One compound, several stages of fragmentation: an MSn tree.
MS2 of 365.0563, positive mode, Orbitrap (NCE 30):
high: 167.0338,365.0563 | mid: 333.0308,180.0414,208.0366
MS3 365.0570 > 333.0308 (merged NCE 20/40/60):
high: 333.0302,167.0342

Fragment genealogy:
C17H14N2NaO4S+ -(CH4O)-> C16H10N2NaO3S+
Adduct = [M+Na]+
Formula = C17H14N2O4S
Name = methyl 3-{[(8-quinolinyloxy)acetyl]amino}-2-thiophenecarboxylate
Smiles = COC(=O)c1sccc1NC(=O)COc1cccc2cccnc12
